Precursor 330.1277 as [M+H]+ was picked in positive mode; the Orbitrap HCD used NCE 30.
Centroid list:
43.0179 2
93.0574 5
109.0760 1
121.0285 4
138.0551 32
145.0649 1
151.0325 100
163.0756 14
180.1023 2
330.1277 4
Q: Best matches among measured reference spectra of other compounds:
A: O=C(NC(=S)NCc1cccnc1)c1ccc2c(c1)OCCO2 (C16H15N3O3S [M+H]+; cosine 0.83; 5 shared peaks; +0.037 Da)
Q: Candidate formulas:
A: C13H22ClF2NO4 (-0.4 ppm), C17H19N3O2S (+1.9 ppm), C9H23N5O4S2 (+3.9 ppm), C12H20ClN7S (+4.5 ppm); 24 CHNOPSFCl formulas within 5 ppm
Q: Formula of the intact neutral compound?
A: C17H19N3O2S
Q: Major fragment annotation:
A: 163.0756 C10H11O2+; 151.0325 C7H7N2S+; 138.0551 C7H8NO2+; 121.0285 C7H5O2+; 93.0574 C6H7N+
Q: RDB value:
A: 10
Q: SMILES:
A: CC(C)Oc1ccccc1C(=O)NC(=S)NCc1cccnc1
